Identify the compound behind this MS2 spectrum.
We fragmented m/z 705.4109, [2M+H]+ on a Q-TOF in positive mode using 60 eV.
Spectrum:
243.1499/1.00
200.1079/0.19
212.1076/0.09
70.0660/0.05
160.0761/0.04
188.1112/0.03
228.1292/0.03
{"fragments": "243.1499 C15H19N2O+; 212.1076 C14H14NO+; 200.1079 C13H14NO+; 160.0761 C10H10NO+; 70.0660 C4H8N+", "formula": "C19H24N6O", "smiles": "COc1ccc2[nH]cc(C3CCN(Cc4nnnn4C4CC4)CC3)c2c1"}
